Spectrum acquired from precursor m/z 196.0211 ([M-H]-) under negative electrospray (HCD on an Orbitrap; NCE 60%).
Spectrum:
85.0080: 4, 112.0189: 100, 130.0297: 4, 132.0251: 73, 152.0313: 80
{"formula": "C9H5F2NO2", "name": "4,5-DIFLUORO-1H-INDOLE-2-CARBOXYLIC ACID", "smiles": "O=C(O)c1cc2c(F)c(F)ccc2[nH]1"}
